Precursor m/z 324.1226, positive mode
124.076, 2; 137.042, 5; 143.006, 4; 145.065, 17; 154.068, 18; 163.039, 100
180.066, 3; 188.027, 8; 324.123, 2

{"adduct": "[M+H-H2O]+", "neutral_mass": "341.1263", "formula": "C19H19NO5", "rdbe": "11", "instrument": "Orbitrap ID-X", "collision_energy": "NCE 30"}
